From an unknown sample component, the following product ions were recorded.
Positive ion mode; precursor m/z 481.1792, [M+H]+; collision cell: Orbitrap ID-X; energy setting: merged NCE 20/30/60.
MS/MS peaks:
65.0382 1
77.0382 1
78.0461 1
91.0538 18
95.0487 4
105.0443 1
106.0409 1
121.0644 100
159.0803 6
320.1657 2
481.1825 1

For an [M+H]+ ion, the uncharged species has mass 481.1792 - 1.0073 = 480.1719 Da.
160 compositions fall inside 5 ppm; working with C26H28N2O5S (+0.1 ppm; RDBE 14).
Fragment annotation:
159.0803 C11H11O+, loss of C15H18N2O4S
121.0644 C8H9O+, loss of C18H20N2O4S
95.0487 C6H7O+, loss of C20H22N2O4S
91.0538 C7H7+, loss of C19H22N2O5S; benzyl/tropylium
Fragment-to-structure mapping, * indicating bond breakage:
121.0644 *Cc1cccc(OC)c1
95.0487 *Oc1cccc(*)c1
91.0538 *Cc1cccc(*)c1
The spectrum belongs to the C26H28N2O5S compound COc1cccc(CN(C(=O)c2cc(-c3ccc4c(c3)CCCC4)on2)C2CCS(=O)(=O)C2)c1.
